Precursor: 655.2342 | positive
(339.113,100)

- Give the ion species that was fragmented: [2M+Na]+
- Anyone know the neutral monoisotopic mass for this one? 316.1223
- MolecularFormula: C17H17FN2O3
- Instrument: Bruker timsTOF Pro 2
- Energy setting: 20 eV
- Collision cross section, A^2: 247.3
